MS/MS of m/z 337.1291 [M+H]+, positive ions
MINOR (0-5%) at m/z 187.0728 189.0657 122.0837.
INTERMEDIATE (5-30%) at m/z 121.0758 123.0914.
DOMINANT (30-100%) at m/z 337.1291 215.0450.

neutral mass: 336.1222
candidate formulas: C14H21FO8 (-0.7 ppm), C18H16N4O3 (-1.2 ppm), C12H22Cl2N6O (-4.1 ppm), C13H25ClF3O2P (-4.3 ppm); 35 CHNOPSFCl formulas within 5 ppm
formula: C18H16N4O3
precursor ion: C18H17N4O3+
fragments: 215.0450 C11H7N2O3+; 123.0914 C7H11N2+; 121.0758 C7H9N2+
smiles: n1ccc(CN(C)C(=O)c2cn[nH]c2-c2ccc3c(c2)OCO3)cc1
instrument: Orbitrap ID-X
collision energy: 20% (normalized)
